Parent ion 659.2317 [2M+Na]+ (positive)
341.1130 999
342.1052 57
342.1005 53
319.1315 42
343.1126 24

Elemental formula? C16H18N2O5
Instrument: Bruker timsTOF Pro 2
CE: 20 eV
